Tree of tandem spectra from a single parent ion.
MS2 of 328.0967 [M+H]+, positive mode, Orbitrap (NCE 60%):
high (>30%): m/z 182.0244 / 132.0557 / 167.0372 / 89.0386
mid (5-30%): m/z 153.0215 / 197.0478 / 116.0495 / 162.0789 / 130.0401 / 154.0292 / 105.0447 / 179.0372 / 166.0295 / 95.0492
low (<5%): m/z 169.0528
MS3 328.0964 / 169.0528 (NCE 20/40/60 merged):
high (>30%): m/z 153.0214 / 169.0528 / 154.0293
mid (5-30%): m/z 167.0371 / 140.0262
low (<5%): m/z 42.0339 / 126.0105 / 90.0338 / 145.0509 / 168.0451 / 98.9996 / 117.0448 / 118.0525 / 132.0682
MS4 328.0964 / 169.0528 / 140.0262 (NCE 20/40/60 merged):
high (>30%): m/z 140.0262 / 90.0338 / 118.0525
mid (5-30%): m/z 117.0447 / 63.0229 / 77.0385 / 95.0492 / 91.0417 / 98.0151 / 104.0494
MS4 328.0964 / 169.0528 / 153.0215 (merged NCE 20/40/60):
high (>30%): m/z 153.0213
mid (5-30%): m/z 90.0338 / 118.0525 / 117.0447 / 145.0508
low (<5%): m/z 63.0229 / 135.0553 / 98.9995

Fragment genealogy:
C16H15ClN5O+, minus C8H5N3O gives C8H10ClN2+, minus CH3N gives C7H7ClN+
C16H15ClN5O+, minus C8H5N3O gives C8H10ClN2+, minus CH4 gives C7H6ClN2+
1. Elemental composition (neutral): C16H14ClN5O
2. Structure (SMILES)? CN(C)c1c(Cl)cccc1NC(=O)c1nnc2ccccc2n1
